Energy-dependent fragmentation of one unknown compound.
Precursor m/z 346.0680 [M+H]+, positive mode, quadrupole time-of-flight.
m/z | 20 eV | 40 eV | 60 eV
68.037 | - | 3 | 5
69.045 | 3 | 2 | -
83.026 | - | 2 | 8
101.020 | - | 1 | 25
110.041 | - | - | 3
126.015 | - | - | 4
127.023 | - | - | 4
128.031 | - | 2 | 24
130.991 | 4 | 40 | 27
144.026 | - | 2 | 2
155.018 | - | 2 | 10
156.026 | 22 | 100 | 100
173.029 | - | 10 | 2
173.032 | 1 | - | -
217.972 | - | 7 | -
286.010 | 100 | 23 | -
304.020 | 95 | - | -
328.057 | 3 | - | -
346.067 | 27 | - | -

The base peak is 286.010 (C10H6F2N3O3S+) when the collision energy is low and 156.026 (C7H4F2NO+) when it is high.
1. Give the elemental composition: C13H13F2N3O4S
2. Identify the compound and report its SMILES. CC(C)n1cc(S(=O)(=O)Nc2cc(F)c(C(=O)O)c(F)c2)cn1
